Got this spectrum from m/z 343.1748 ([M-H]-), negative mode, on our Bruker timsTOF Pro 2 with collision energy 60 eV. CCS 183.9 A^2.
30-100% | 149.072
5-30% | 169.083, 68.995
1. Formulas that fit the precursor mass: C16H23F3N4O (-0.9 ppm), C11H21FN10O2 (-3.5 ppm), C9H20F4N10 (+3.6 ppm), C11H26F2N6O2S (+4.3 ppm), C14H31ClFN2O2P (+7.3 ppm); 44 CHNOPSFCl formulas within 10 ppm
2. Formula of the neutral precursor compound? C16H23F3N4O
3. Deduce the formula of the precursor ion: C16H22F3N4O-
4. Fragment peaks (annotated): 149.072 C8H9N2O-; 68.995 CF3-
5. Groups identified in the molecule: amide, tertiary amine, piperidine, pyrazole, trifluoromethyl
6. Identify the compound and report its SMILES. O=C(NCc1[nH]nc2c1CCCC2)C1CCCN(CC(F)(F)F)C1
7. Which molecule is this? N-[(4,5,6,7-tetrahydro-2H-indazol-3-yl)methyl]-1-(2,2,2-trifluoroethyl)piperidine-3-carboxamide
